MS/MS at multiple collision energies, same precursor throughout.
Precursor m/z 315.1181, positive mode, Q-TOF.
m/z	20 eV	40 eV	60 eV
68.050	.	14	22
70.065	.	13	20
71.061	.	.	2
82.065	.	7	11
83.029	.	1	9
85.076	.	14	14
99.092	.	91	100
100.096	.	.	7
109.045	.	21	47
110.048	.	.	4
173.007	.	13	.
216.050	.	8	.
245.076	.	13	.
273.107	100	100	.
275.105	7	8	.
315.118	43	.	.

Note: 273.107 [C12H18FN2O2S+] is the top peak at low CE, replaced by 99.092 [C5H11N2+] once the energy is high.
Adduct:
[M+H]+
Product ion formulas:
273.107 C12H18FN2O2S+; 245.076 C10H14FN2O2S+; 173.007 C7H6FO2S+; 109.045 C7H6F+; 99.092 C5H11N2+; 85.076 C4H9N2+; 82.065 C5H8N+; 70.065 C4H8N+
State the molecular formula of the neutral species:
C14H19FN2O3S
What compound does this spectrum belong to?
1-[4-(5-fluoro-2-methylbenzenesulfonyl)-1,4-diazepan-1-yl]ethan-1-one
Top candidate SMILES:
CC(=O)N1CCCN(S(=O)(=O)c2cc(F)ccc2C)CC1
